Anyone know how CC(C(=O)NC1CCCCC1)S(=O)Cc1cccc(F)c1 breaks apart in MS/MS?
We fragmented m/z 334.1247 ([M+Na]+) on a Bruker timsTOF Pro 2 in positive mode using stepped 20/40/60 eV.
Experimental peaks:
Abundant: 177.113 / 225.080 / 334.126. Less abundant: 98.061 / 120.079 / 171.075 / 176.106 / 227.076. Low abundance: 70.066 / 95.035 / 116.071 / 124.041.
